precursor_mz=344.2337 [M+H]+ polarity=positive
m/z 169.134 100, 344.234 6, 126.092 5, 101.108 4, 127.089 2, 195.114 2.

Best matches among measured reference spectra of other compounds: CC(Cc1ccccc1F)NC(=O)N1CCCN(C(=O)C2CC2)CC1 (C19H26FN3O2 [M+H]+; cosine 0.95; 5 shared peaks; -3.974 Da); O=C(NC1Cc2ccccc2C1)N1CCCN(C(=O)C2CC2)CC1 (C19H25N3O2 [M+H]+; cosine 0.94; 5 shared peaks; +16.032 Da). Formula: C20H29N3O2. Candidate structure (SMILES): CCC(Cc1ccccc1)NC(=O)N1CCCN(C(=O)C2CC2)CC1. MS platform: Bruker timsTOF Pro 2. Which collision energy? 20 eV. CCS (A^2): 176.2.
